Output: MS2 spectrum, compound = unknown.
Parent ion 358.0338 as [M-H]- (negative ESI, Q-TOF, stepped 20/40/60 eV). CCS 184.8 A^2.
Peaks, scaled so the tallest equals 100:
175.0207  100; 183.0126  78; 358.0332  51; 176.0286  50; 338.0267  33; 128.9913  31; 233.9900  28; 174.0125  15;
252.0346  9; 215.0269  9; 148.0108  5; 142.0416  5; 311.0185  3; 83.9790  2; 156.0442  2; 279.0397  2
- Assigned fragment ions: 338.0267 C16H9ClN5S-; 215.0269 C9H5N5S-; 128.9913 C6H3ClF-
- Losses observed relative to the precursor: FH (hydrogen fluoride) to 338.0267
- What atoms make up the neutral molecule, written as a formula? C16H11ClFN5S
- Connectivity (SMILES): Fc1cccc(Cl)c1CNc1nn2cc(-c3cccnc3)nc2s1
